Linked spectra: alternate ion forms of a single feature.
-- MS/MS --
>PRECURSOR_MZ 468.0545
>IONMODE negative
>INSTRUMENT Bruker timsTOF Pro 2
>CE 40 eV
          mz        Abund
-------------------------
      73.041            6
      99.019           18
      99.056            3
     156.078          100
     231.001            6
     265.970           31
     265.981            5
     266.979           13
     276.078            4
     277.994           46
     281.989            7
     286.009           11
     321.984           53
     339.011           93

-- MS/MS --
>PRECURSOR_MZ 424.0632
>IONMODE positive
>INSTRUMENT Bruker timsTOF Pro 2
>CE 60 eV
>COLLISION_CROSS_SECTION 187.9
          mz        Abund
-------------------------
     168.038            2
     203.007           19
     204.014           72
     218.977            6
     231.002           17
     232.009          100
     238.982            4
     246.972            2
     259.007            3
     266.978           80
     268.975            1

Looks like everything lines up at 423.0563 from 468.0545 as [M+HCOO]-, 423.0559 from 424.0632 as [M+H]+ neutral.
formula: C19H16Cl2FN3O3
fragments: from the [M+HCOO]- precursor, 339.011 C15H10Cl2FN2O2-; 321.984 C15H7Cl2FNO2-; 277.994 C14H7Cl2FN-; 156.078 C6H10N3O2-; 99.019 C3H3N2O2-
name: 2-(4-{3',4'-dichloro-5-fluoro-[1,1'-biphenyl]-2-carbonyl}-2-oxopiperazin-1-yl)acetamide
smiles: NC(=O)CN1CCN(C(=O)c2ccc(F)cc2-c2ccc(Cl)c(Cl)c2)CC1=O
